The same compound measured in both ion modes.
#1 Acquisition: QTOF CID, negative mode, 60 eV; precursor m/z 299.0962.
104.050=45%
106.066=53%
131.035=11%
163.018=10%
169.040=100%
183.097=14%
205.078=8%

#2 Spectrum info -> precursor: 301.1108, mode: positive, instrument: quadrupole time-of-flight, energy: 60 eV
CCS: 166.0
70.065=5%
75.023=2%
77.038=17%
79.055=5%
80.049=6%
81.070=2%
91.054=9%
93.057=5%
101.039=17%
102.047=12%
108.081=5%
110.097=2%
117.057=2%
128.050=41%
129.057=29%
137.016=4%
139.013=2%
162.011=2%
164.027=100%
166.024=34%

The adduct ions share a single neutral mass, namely 300.1035 from 299.0962 as [M-H]-, 300.1035 from 301.1108 as [M+H]+.
Provide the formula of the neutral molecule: C17H17ClN2O. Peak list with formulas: from the [M+H]+ precursor, 164.027 C9H7ClN+, 129.057 C9H7N+, 128.050 C9H6N+, 101.039 C8H5+, 77.038 C6H5+. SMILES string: C#CC1CCCN(C(=O)Cc2c[nH]c3cccc(Cl)c23)C1. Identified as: 2-(4-chloro-1H-indol-3-yl)-1-(3-ethynylpiperidin-1-yl)ethan-1-one.
